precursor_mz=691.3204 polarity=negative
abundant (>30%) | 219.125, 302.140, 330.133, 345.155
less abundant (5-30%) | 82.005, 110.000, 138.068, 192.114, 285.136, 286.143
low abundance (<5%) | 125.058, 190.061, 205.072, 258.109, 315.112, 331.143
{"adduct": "[2M-H]-", "formula": "C17H22N4O4", "precursor_ion": "C34H43N8O8-", "groups": "amide, methoxy, pyrrolidine, furan", "smiles": "COCc1n[nH]c(C2CN(C(=O)c3ccc(OC)o3)CC2C2CC2)n1", "instrument": "Bruker timsTOF Pro 2", "collision_energy": "60 eV", "ccs": "268.6"}
